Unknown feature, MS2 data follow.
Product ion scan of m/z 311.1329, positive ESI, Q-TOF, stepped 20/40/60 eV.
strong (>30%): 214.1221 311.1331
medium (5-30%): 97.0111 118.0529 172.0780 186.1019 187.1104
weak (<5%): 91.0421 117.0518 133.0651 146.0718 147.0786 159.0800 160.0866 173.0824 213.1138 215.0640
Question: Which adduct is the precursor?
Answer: [M+H]+
Question: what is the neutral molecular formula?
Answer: C17H18N4S
Question: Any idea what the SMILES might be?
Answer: c1cc(CNc2ccc(-c3nnc4n3CCCC4)cc2)cs1
